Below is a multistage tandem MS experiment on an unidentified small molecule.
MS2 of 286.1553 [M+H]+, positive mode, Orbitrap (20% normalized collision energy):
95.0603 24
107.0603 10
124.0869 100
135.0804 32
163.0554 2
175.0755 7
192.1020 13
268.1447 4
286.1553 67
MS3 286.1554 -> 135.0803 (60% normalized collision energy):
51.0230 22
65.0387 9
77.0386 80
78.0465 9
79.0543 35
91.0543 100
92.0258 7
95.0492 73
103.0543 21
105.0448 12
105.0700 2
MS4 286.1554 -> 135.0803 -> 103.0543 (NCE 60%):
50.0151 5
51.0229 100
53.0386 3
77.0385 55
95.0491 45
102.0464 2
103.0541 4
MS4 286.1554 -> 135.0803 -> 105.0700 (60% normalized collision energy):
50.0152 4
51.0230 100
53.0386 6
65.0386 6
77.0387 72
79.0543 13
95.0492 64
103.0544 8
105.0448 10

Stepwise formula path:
C16H20N3O2+ -(C7H9N3O)-> C9H11O+ -(CH4O)-> C8H7+
C16H20N3O2+ -(C7H9N3O)-> C9H11O+ -(CH2O)-> C8H9+
Formula	C16H19N3O2
Smiles	COc1cccc(C(C)C(=O)N2CCc3[nH]ncc3C2)c1
